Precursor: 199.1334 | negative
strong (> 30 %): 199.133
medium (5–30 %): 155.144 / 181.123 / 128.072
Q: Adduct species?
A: [M-H]-
Q: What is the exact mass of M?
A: 200.1412
Q: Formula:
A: C11H20O3
Q: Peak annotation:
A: 181.123 C11H17O2-; 155.144 C10H19O-
Q: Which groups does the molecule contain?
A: carboxylic acid, alcohol
Q: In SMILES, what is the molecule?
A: CC(C)(C)CCC1(O)CC(C(=O)O)C1
Q: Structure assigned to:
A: 3-(3,3-dimethylbutyl)-3-hydroxycyclobutane-1-carboxylic acid
Q: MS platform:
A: Orbitrap ID-X
Q: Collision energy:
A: 20% (normalized)
